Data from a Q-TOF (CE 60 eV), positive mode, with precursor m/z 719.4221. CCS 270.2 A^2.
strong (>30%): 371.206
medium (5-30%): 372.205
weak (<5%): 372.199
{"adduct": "[2M+Na]+", "formula": "C18H28N4O3", "fragments": "371.206 C18H28N4NaO3+"}
